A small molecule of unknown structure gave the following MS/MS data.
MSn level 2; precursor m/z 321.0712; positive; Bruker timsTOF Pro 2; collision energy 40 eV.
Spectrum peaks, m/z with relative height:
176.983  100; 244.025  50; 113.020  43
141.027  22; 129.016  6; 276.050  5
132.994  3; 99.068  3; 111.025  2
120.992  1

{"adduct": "[M+H]+", "neutral_mass": "320.0642", "precursor_ion": "C12H15F2N2O4S+", "fragments": "276.050 C11H12F2NO3S+; 244.025 C10H8F2NO2S+; 176.983 C6H3F2O2S+; 113.020 C6H3F2+", "neutral_losses": "CH3NO (formamide (or NH3 + CO)) to 276.050", "formula": "C12H14F2N2O4S", "rdbe": "6", "groups": "amide, methoxy, sulfonamide, benzene ring, pyrrolidine, aryl fluoride", "smiles": "COC1CC(C(N)=O)N(S(=O)(=O)c2cccc(F)c2F)C1"}
